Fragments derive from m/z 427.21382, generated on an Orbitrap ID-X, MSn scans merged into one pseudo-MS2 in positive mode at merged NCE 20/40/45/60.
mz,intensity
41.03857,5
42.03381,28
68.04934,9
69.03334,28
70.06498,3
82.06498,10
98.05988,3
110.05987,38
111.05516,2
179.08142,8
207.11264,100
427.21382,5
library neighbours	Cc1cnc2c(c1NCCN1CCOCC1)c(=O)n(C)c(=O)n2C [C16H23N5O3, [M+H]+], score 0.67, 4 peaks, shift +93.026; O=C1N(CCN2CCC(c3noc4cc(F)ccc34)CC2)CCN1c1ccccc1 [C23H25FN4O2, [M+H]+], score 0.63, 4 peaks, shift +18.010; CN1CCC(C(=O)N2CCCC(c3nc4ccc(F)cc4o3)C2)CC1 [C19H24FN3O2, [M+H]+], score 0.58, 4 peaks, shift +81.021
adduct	[M+H]+
candidate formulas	C16H35N4O5PS (-0.1 ppm), C23H27FN4O3 (-0.4 ppm), C19H26N10S (+0.7 ppm), C25H31ClN2O2 (-2.0 ppm), C26H34OS2 (+3.4 ppm); 56 CHNOPSFCl formulas within 5 ppm
formula	C23H27FN4O3
precursor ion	C23H28FN4O3+
fragments	207.11264 C11H15N2O2+, 69.03334 C4H5O+, 42.03381 C2H4N+
class	Organoheterocyclic compounds / Pyridopyrimidines
smiles	Cc1nc2n(c(=O)c1CCN1CCC(c3noc4cc(F)ccc34)CC1)CCCC2O
name	Paliperidone
